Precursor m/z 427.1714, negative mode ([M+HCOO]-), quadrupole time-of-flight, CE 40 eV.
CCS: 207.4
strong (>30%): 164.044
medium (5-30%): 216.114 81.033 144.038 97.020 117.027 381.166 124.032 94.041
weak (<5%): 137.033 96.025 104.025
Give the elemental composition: C17H21F3N6O. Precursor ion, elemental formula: C18H22F3N6O3-. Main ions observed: 216.114 C12H14N3O-; 164.044 C5H5F3N3-; 81.033 C5H5O-. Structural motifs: tertiary amine, urea, pyridine, piperidine, pyrazole, trifluoromethyl. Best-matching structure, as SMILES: O=C(Nc1cnn(CC(F)(F)F)c1)NC1CCN(Cc2ccncc2)CC1.
